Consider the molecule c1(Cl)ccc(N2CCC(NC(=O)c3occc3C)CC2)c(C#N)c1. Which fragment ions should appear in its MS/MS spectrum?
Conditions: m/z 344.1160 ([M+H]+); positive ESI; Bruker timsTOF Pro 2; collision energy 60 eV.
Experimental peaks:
81.0335 4 C5H5O+
109.0286 100 C6H5O2+
135.9956 7 C7H3ClN+
138.0112 8 C7H5ClN+
151.0187 5
155.0631 7
156.0683 3 C10H8N2+
163.0059 21 C8H4ClN2+
164.0051 4
165.0222 13 C8H6ClN2+
167.0736 22 C12H9N+
169.0768 6 C11H9N2+
177.0275 4
178.0300 6
183.0918 8 C12H11N2+
191.0381 3 C10H8ClN2+
202.0423 6 C12H9ClN+
203.0375 7 C11H8ClN2+
Collision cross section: 179.5
